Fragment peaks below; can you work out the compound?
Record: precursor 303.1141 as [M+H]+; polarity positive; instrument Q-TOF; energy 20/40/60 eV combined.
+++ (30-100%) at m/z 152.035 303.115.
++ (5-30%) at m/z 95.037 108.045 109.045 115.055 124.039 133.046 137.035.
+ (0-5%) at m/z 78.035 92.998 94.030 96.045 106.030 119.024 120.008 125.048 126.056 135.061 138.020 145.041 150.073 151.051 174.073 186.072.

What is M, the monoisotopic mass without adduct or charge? 302.1067. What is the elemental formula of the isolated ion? C16H16FN2O3+. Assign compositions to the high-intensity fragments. 152.035 C7H6NO3+, 133.046 C9H6F+, 124.039 C6H6NO2+, 115.055 C9H7+, 109.045 C7H6F+. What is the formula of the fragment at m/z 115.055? C9H7+. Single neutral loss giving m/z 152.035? C9H10FN. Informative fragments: 109.045 = fluorobenzyl. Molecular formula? C16H15FN2O3. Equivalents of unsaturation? 10. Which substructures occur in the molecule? amide; methoxy; benzene ring; pyridine; aryl fluoride. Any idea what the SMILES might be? C1(NC(=O)c2c[nH]c(=O)cc2OC)CC1c1cccc(F)c1.
